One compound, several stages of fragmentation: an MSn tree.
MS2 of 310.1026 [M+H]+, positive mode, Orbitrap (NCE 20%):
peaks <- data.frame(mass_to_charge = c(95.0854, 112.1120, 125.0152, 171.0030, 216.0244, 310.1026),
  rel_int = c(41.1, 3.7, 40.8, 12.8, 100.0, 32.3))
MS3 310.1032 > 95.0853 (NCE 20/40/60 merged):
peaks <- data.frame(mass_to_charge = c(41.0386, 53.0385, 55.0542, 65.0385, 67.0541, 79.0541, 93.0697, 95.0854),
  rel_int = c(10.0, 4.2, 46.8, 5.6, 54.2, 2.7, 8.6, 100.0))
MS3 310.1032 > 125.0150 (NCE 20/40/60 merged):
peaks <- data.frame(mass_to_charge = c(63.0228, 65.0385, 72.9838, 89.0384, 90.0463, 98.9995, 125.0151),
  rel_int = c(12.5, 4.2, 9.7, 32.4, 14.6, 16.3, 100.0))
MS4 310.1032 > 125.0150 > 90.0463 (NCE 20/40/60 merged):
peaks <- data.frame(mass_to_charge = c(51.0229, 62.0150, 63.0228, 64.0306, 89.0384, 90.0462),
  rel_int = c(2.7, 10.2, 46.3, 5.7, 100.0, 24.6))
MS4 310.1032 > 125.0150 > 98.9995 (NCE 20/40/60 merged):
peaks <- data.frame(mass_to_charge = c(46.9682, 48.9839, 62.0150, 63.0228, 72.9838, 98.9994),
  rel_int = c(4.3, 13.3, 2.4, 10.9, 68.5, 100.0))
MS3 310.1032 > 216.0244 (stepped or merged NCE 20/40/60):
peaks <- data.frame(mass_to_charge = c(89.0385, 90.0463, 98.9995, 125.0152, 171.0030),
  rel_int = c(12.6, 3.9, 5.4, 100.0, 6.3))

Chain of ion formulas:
C16H21ClNOS+ -(C9H10ClNOS)-> C7H11+
C16H21ClNOS+ -(C9H15NOS)-> C7H6Cl+ -(Cl)-> C7H6+
C16H21ClNOS+ -(C9H15NOS)-> C7H6Cl+ -(C2H2)-> C5H4Cl+
C16H21ClNOS+ -(C7H10)-> C9H11ClNOS+
- Empirical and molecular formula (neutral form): C16H20ClNOS
- Structure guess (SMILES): O=C(CSCc1ccccc1Cl)NC1CC2CCC1C2
